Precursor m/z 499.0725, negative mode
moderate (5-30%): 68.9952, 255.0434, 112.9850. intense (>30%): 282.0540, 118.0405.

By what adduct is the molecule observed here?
[M+Cl]-
Formula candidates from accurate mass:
C22H18Cl2N8 (-0.1 ppm), C15H20N4O13 (+0.9 ppm), C15H19F2N6O7P (+2.2 ppm), C12H24Cl2FN8O4P (+2.5 ppm); 201 CHNOPSFCl formulas within 5 ppm
Which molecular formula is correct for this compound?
C22H18Cl2N8
Note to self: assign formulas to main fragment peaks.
118.0405 C6H4N3-
Write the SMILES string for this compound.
Cc1cnc(-c2cnc(NCCNc3ccc(C#N)cn3)nc2-c2ccc(Cl)cc2Cl)[nH]1
Instrument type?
Orbitrap ID-X
CE:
NCE 60%
